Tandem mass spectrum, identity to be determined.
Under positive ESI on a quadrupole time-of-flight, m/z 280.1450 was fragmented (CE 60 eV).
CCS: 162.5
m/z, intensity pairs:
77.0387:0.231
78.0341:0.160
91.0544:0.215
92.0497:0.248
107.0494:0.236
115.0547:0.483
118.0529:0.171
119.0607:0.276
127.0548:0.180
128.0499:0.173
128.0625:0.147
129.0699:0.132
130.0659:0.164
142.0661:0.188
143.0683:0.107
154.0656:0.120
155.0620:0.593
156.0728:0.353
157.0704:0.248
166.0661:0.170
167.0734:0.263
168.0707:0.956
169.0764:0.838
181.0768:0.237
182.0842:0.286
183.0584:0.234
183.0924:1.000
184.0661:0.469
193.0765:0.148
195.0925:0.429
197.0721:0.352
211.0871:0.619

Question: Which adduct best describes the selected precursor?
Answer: [M+H]+
Question: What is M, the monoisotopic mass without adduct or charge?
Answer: 279.1372
Question: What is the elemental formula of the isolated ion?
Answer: C17H18N3O+
Question: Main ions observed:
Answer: 183.0924 C12H11N2+, 169.0764 C11H9N2+, 168.0707 C11H8N2+
Question: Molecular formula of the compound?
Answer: C17H17N3O
Question: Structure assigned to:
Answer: 4-{3-[2-(pyrazin-2-yl)prop-1-en-1-yl]phenoxy}butanenitrile
Question: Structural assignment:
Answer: CC(=Cc1cccc(OCCCC#N)c1)c1cnccn1
